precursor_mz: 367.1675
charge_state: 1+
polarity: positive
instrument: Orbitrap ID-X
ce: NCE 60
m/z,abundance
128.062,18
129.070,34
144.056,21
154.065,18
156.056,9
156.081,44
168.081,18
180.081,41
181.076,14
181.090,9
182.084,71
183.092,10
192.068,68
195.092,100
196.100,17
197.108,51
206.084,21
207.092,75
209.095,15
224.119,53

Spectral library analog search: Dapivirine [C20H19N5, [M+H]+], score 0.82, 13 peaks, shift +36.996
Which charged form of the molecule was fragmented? [M+H]+
What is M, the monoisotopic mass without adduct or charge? 366.1593
What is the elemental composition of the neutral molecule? C22H18N6
Assign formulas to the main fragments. 224.119 C14H14N3+, 207.092 C14H11N2+, 182.084 C12H10N2+
Which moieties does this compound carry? aniline nitrogen; nitrile; benzene ring; pyrimidine
SMILES: Cc1cc(C=CC#N)cc(C)c1Nc1ccnc(Nc2ccc(C#N)cc2)n1
Annotated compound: Rilpivirine
